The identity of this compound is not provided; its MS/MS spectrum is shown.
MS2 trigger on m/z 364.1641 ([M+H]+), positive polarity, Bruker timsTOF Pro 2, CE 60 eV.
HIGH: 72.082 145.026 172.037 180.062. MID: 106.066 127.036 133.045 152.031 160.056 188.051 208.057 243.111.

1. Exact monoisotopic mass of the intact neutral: 363.1558
2. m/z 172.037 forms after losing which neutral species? C11H16N2O
3. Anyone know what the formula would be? C19H20F3N3O
4. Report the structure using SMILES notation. FC(F)(F)c1ccccc1N1CCC(N(C)CCc2ccccn2)C1=O
